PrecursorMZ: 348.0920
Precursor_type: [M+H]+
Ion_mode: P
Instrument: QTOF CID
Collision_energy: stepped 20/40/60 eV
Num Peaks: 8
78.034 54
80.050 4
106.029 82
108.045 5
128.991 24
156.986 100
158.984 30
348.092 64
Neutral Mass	347.0837
Formula	C17H15ClFN3O2
Smiles	O=C(c1cccnc1)N1CCN(C(=O)c2ccc(Cl)c(F)c2)CC1
